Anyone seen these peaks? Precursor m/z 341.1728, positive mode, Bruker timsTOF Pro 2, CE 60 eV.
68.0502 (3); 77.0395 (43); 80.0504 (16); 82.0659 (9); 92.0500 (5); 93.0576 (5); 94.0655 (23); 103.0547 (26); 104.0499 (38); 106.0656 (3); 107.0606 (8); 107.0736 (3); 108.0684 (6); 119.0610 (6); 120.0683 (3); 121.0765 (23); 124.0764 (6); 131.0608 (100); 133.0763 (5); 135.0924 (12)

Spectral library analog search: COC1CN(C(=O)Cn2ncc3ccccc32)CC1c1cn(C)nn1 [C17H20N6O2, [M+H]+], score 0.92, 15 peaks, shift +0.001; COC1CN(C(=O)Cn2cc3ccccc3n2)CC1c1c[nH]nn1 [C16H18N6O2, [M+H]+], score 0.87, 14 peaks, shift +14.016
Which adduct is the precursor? [M+H]+
Which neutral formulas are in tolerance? C14H21FN6O3 (-1.2 ppm), C17H20N6O2 (+2.2 ppm), C14H24ClF3N4 (+4.0 ppm), C19H29ClOS (+8.1 ppm); 49 CHNOPSFCl formulas within 10 ppm
Give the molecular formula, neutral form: C17H20N6O2
For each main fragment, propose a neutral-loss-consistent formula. 131.0608 C8H7N2+; 121.0765 C7H9N2+; 94.0655 C6H8N+; 80.0504 C5H6N+; 77.0395 C6H5+
Hallmark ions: 77.0395 = phenyl
Any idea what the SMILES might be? COC1CN(C(=O)Cn2cc3ccccc3n2)CC1c1cn(C)nn1
